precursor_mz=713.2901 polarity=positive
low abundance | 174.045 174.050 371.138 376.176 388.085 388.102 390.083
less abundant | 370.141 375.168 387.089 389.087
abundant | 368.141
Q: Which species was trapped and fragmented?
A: [2M+Na]+
Q: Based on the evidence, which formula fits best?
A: C18H23N3O2S
Q: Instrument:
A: Bruker timsTOF Pro 2
Q: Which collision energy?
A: stepped 20/40/60 eV
Q: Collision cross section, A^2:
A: 261.8
